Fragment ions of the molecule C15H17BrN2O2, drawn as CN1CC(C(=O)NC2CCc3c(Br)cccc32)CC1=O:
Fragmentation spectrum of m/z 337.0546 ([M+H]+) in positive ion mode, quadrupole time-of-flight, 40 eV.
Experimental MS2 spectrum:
98.060 11 C5H8NO+
100.039 4 C4H6NO2+
115.054 6 C9H7+
116.062 100 C9H8+
126.056 4 C6H8NO2+
194.981 17 C9H8Br+
Ion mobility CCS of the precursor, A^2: 177.8
